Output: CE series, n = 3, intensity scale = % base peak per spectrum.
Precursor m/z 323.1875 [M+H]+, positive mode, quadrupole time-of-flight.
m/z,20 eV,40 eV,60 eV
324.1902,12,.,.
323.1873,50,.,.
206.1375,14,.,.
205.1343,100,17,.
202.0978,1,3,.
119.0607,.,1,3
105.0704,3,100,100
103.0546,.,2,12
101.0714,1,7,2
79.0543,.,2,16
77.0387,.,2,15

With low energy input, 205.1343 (C12H17N2O+) is the prominent product ion; with high energy input, 105.0704 (C8H9+) is.
{"fragments": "205.1343 C12H17N2O+; 105.0704 C8H9+; 103.0546 C8H7+; 79.0543 C6H7+; 77.0387 C6H5+", "formula": "C19H22N4O", "smiles": "Cc1ccccc1CNC(=O)NCCCn1cnc2ccccc21"}
